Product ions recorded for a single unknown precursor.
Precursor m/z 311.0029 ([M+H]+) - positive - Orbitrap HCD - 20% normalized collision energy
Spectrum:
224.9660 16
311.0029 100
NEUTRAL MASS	309.9953
PRECURSOR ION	C12H12BrN2O3+
FORMULA	C12H11BrN2O3
RDBE	8
SMILES	CC(Cn1cnc2ccc(Br)cc2c1=O)C(=O)O
